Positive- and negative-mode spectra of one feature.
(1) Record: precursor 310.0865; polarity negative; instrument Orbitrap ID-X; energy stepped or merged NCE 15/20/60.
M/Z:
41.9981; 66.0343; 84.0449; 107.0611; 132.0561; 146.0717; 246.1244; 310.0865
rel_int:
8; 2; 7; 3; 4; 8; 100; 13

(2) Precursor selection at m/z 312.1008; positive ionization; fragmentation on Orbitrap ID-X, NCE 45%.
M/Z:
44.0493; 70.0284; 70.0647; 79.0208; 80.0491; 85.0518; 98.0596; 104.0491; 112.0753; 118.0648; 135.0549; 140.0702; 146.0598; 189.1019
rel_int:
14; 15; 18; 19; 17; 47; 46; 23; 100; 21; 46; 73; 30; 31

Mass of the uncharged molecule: 311.0938 from 310.0865 as [M-H]-; 311.0935 from 312.1008 as [M+H]+.
Question: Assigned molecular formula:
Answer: C13H17N3O4S
Question: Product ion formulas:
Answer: from the [M+H]+ precursor, 140.0702 C7H10NO2+; 135.0549 C7H7N2O+; 112.0753 C6H10NO+; 98.0596 C5H8NO+; 85.0518 C4H7NO+
Question: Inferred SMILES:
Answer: CNS(=O)(=O)c1ccc(C(=O)N2CCOCC23CC3)cn1
